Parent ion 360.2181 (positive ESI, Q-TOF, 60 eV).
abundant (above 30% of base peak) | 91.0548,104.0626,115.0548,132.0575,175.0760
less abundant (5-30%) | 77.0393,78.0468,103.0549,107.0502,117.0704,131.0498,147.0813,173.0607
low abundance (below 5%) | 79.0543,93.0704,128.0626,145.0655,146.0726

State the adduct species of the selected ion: [M+H]+. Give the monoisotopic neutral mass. 359.2097. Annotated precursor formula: C21H30NO4+. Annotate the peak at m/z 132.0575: C9H8O+. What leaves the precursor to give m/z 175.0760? C10H19NO2. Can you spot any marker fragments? 91.0548 = benzyl/tropylium, 77.0393 = phenyl. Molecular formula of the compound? C21H29NO4. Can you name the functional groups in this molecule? amide, methoxy, benzene ring. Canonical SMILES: CCOC1CC(NC(=O)c2ccc(OC)c(C3CC3)c2)C12CCOCC2.
